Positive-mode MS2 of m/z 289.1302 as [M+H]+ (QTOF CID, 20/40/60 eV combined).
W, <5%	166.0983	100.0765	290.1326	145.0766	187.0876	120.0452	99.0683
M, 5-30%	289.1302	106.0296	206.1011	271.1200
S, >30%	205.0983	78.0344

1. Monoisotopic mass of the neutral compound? 288.1222
2. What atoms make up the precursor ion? C14H17N4O3+
3. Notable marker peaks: 100.0765 = methylene-morpholinium
4. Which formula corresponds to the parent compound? C14H16N4O3
5. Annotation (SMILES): Cc1noc(C2C(C)OCCN2C(=O)c2ccccn2)n1
